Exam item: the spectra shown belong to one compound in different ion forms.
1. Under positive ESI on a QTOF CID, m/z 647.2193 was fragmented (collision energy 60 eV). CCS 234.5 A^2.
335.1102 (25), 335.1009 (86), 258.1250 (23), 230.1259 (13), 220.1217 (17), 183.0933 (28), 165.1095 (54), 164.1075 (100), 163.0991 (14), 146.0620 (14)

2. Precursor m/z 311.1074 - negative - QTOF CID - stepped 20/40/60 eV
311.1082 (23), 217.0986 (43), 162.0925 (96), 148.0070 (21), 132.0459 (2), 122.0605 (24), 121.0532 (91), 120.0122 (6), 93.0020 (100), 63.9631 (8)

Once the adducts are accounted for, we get 312.1150 from 647.2193 as [2M+Na]+; 312.1147 from 311.1074 as [M-H]-.
Formula	C14H20N2O4S
Fragments	from the [2M+Na]+ precursor, 164.1075 C10H14NO+
Smiles	CCS(=O)(=O)NCC(=O)N1CC(C)Oc2cc(C)ccc21
